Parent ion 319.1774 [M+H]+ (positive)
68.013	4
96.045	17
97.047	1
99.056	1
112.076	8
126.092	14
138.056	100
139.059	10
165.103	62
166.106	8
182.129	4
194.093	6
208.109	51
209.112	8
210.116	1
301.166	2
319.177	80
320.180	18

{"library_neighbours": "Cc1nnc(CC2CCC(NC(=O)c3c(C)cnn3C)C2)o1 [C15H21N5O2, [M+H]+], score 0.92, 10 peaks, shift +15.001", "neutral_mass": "318.1692", "formula": "C16H22N4O3", "precursor_ion": "C16H23N4O3+", "fragments": "208.109 C10H14N3O2+, 194.093 C9H12N3O2+, 182.129 C9H16N3O+, 165.103 C9H13N2O+, 138.056 C7H8NO2+, 126.092 C7H12NO+, 112.076 C6H10NO+, 96.045 C5H6NO+", "smiles": "c1(C(=O)NC2CCC(Cc3nnc(C)o3)C2)c(CC)noc1C", "instrument": "Bruker timsTOF Pro 2", "collision_energy": "20 eV", "ccs": "177.0"}
